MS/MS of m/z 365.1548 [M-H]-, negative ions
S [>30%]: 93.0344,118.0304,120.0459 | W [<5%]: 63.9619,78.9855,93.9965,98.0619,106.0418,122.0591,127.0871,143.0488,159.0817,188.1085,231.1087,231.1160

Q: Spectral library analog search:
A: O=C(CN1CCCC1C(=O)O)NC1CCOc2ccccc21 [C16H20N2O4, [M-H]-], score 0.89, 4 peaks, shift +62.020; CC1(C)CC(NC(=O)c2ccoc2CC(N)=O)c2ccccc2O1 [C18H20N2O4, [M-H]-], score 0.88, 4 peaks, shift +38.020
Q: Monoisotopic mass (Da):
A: 366.1613
Q: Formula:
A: C18H26N2O4S
Q: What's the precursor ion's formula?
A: C18H25N2O4S-
Q: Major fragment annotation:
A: 231.1160 C10H19N2O2S-, 159.0817 C11H11O-, 127.0871 C6H11N2O-, 120.0459 C7H6NO-, 118.0304 C7H4NO-, 93.9965 CH4NO2S-, 93.0344 C6H5O-
Q: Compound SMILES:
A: CC1(C)CC(NC(=O)C2CCCN(S(C)(=O)=O)C2)c2ccccc2O1
Q: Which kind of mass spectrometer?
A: Bruker timsTOF Pro 2
Q: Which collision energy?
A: 60 eV
Q: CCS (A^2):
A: 188.3
